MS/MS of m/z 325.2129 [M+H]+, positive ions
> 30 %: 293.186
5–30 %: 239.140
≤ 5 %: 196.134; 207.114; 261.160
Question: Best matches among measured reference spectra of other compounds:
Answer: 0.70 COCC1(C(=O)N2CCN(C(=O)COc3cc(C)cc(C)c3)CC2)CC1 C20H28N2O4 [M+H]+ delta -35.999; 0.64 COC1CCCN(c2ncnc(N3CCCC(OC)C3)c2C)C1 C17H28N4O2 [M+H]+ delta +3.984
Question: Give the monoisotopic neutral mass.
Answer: 324.2049
Question: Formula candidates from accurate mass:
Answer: C14H29FN2O5 (-1.3 ppm), C17H28N2O4 (+2.2 ppm), C15H33FN2S2 (-4.0 ppm), C11H29N6O3P (+5.4 ppm), C15H25FN6O (-5.4 ppm); 22 CHNOPSFCl formulas within 10 ppm
Question: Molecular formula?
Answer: C17H28N2O4
Question: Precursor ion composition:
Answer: C17H29N2O4+
Question: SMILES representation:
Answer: C1CN(C(=O)C(OC)C2CC2)C(C)CN1C(=O)C(OC)C1CC1
Question: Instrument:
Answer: Bruker timsTOF Pro 2
Question: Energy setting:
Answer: 20 eV
Question: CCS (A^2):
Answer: 177.4
